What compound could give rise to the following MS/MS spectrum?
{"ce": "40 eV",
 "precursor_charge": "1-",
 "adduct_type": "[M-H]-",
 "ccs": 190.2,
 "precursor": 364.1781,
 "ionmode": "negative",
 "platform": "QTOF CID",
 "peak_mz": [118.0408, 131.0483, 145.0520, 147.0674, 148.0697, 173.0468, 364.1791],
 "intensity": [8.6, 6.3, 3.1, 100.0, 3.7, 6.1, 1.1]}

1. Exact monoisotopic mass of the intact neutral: 365.1852
2. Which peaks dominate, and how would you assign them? 173.0468 C8H5N4O-, 147.0674 C7H7N4-, 145.0520 C7H5N4-, 131.0483 C9H7O-, 118.0408 C6H4N3-
3. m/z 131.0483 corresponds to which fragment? C9H7O-
4. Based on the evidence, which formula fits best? C20H23N5O2
5. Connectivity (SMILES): O=C(NCc1nc2cccnc2[nH]1)C(c1ccccc1)N1CCC(O)CC1
